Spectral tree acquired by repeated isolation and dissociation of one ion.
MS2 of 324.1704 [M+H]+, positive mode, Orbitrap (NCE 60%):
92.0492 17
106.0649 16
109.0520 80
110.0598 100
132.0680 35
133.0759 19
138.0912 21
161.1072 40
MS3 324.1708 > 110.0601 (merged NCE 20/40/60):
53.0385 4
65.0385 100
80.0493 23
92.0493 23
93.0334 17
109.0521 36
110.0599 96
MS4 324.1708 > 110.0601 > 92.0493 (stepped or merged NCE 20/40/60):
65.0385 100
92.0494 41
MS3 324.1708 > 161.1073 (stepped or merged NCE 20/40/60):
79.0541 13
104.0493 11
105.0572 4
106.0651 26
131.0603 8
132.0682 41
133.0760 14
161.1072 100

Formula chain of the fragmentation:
C19H22N3O2+ -(C13H14N2O)-> C6H8NO+ -(H2O)-> C6H6N+
C19H22N3O2+ -(C9H9NO2)-> C10H13N2+
Formula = C19H21N3O2
Smiles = CCOc1ccccc1NC(=O)Nc1cn(CC)c2ccccc12
